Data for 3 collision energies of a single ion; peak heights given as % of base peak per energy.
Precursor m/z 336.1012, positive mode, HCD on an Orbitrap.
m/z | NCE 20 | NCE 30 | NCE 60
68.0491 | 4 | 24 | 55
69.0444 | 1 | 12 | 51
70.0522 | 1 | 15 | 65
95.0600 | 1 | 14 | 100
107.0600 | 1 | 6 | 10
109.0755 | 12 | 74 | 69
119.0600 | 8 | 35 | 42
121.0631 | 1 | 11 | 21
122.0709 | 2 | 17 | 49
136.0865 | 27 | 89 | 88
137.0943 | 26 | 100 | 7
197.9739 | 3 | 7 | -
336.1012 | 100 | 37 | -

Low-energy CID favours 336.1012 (C15H18N3O4S+), whereas high-energy CID favours 95.0600 (C5H7N2+).
- Adduct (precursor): [M+H]+
- Assign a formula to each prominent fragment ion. 137.0943 C7H11N3+; 136.0865 C7H10N3+; 122.0709 C6H8N3+; 121.0631 C6H7N3+; 119.0600 C7H7N2+; 109.0755 C6H9N2+; 107.0600 C6H7N2+; 95.0600 C5H7N2+
- Formula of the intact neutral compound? C15H17N3O4S
- Canonical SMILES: Cn1cc(NS(=O)(=O)c2ccc(CC(=O)O)cc2)c(C2CC2)n1
